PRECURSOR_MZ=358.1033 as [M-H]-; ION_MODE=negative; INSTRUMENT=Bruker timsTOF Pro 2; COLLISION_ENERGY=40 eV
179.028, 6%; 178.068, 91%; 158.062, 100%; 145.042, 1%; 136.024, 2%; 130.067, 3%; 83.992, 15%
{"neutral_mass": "359.1104", "candidate_formulas": "C16H12F3N7 (-0.1 ppm), C18H18FN3O2S (+0.6 ppm), C11H22ClN3O8 (+2.9 ppm); 90 CHNOPSFCl formulas within 10 ppm", "formula": "C18H18FN3O2S", "fragments": "179.028 C8H7N2OS-, 178.068 C10H9FNO-, 83.992 C3H2NS-", "smiles": "O=C(NC(c1nccs1)C1CC1)c1cc(N2CCCC2=O)ccc1F"}
